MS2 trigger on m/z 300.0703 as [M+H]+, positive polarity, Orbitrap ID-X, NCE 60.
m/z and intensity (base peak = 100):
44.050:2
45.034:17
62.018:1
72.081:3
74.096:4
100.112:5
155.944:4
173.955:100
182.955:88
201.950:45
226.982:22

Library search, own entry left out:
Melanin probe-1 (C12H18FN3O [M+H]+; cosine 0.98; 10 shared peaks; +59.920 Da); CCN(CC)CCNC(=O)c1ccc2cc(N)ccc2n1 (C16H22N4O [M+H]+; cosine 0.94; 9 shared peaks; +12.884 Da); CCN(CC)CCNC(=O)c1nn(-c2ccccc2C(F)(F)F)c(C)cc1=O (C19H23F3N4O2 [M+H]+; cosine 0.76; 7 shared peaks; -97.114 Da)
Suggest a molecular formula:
C12H18BrN3O
Annotate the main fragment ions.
226.982 C8H8BrN2O+, 182.955 C6H4BrN2+, 155.944 C5H3BrN+, 100.112 C6H14N+, 74.096 C4H12N+
Which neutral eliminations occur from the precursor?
C4H11N (diethylamine) to 226.982
Elucidated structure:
CCN(CC)CCNC(=O)c1ccc(Br)cn1
